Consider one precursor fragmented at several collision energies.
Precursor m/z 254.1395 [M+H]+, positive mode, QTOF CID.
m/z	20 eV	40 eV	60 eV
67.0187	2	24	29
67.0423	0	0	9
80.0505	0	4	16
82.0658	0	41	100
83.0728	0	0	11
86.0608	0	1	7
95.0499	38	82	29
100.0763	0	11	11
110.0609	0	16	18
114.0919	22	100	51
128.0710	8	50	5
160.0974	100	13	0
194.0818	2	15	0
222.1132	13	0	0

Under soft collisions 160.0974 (C7H14NO3+) leads; under hard collisions 82.0658 (C5H8N+) leads.
What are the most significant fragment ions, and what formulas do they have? 222.1132 C12H16NO3+; 194.0818 C10H12NO3+; 160.0974 C7H14NO3+; 128.0710 C6H10NO2+; 114.0919 C6H12NO+; 110.0609 C6H8NO+; 100.0763 C5H10NO+; 95.0499 C6H7O+
Determine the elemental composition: C13H19NO4
Annotated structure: COCC1(C(=O)O)CCCN1C(=O)C=C1CCC1
Which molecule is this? 1-(2-cyclobutylideneacetyl)-2-(methoxymethyl)pyrrolidine-2-carboxylic acid
